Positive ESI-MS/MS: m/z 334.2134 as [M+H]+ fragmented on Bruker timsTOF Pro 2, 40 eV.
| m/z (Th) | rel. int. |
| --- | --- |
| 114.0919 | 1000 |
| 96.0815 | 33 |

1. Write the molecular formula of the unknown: C18H27N3O3
2. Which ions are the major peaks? 114.0919 C6H12NO+, 96.0815 C6H10N+
3. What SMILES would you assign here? C(=O)(CN1CCC(O)CC1)Nc1ccccc1C(=O)NCC(C)C
